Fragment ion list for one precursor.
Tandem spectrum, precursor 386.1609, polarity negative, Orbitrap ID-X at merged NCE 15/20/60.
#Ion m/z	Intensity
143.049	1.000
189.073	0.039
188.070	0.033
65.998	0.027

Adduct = [M-H]-
Formula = C21H25NO6
Groups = amide, alcohol, benzene ring
Smiles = O(c1cccc2ccccc12)C1OC2COC(C)(C)OC2C(O)C1NC(C)=O
